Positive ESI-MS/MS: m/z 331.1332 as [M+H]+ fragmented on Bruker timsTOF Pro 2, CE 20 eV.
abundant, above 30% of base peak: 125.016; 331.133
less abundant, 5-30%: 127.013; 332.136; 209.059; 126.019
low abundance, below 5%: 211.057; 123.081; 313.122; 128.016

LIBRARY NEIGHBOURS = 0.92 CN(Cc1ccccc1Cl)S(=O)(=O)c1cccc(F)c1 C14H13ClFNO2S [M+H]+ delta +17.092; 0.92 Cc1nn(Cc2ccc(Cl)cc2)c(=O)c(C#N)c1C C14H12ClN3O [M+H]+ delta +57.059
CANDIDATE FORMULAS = C9H21Cl2FN8 (+2.7 ppm), C17H19ClN4O (+3.6 ppm), C15H23O6P (+8.2 ppm); 63 CHNOPSFCl formulas within 10 ppm
FORMULA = C17H19ClN4O
FRAGMENTS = 209.059 C9H10ClN4+, 125.016 C7H6Cl+, 123.081 C8H11O+
DIAGNOSTIC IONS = 125.016 = chlorobenzyl
SMILES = O=C(Nc1ncn(Cc2ccc(Cl)cc2)n1)C1CC12CCCC2
NAME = N-{1-[(4-chlorophenyl)methyl]-1H-1,2,4-triazol-3-yl}spiro[2.4]heptane-1-carboxamide
